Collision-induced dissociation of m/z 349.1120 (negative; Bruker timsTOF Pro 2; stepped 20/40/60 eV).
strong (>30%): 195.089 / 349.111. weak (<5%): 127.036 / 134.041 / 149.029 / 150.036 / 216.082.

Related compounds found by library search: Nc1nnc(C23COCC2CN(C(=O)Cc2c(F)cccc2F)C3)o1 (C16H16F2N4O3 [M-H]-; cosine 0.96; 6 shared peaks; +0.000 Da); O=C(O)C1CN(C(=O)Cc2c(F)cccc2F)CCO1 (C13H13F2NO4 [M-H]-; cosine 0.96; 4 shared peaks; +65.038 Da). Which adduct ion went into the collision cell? [M-H]-. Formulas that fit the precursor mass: C16H16F2N4O3 (+0.7 ppm), C10H18N6O8 (+1.9 ppm), C12H24F2O7S (-5.2 ppm), C16H21F3O3S (+8.4 ppm); 93 CHNOPSFCl formulas within 10 ppm. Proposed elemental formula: C16H16F2N4O3. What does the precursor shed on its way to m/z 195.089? C8H4F2O. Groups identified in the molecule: amide; benzene ring; pyrrolidine; aryl fluoride. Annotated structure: Nc1nnc(C23COCC2CN(C(=O)Cc2ccc(F)cc2F)C3)o1.
